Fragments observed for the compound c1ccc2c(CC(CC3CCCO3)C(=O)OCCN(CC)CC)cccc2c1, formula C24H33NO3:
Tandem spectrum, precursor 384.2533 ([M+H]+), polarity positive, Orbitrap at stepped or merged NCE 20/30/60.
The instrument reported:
mz,intensity,formula
44.0493,7,C2H6N+
67.0539,4,C5H7+
71.0489,4,C4H7O+
72.0805,15,C4H10N+
85.0645,13,C5H9O+
97.0646,3,C6H9O+
100.1118,100,C6H14N+
141.0696,20,C11H9+
153.0696,4,C12H9+
165.0698,5,C13H9+
167.0854,3,C13H11+
179.0854,8,C14H11+
181.0647,6,C13H9O+
193.0648,2,C14H9O+
249.1275,13,C18H17O+
267.1379,10,C18H19O2+
311.1644,2,C20H23O3+
384.2533,24,C24H34NO3+
